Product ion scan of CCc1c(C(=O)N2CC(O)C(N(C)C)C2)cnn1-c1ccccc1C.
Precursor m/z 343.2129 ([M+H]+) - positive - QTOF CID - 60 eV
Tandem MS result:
INTERMEDIATE, 5-30%: [91.0547 [C7H7+], 103.0547, 118.0653, 132.0811, 143.0732, 155.0608 [C10H7N2+], 158.0604, 159.0636, 183.0557 [C11H7N2O+], 197.0716 [C12H9N2O+]]
DOMINANT, 30-100%: [130.0655, 169.0765 [C11H9N2+], 170.0841 [C11H10N2+], 198.0791 [C12H10N2O+], 213.1025 [C13H13N2O+]]
